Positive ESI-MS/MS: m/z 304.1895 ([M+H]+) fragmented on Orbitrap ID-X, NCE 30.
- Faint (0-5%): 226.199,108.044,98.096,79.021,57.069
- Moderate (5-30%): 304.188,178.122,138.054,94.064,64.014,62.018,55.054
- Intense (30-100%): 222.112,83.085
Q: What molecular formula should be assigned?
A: C18H25NO3
Q: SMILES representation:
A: CCCCC(=O)Nc1ccc(C(=O)OC2CCCCC2)cc1
